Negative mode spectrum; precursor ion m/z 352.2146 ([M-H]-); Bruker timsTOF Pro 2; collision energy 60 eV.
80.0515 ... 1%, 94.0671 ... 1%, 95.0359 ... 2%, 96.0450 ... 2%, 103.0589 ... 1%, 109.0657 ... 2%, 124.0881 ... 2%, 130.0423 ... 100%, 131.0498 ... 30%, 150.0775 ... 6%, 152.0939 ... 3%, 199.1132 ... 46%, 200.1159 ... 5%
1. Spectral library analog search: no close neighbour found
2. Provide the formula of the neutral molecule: C20H27N5O
3. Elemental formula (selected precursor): C20H26N5O-
4. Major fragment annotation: 199.1132 C14H15O-, 150.0775 C6H8N5-, 131.0498 C9H7O-
5. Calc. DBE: 10
6. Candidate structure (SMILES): Cc1ccccc1C(C(=O)N1CCC(c2nn[nH]n2)CC1)C1CCCC1
7. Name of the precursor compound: 2-cyclopentyl-2-(2-methylphenyl)-1-[4-(2H-1,2,3,4-tetrazol-5-yl)piperidin-1-yl]ethan-1-one
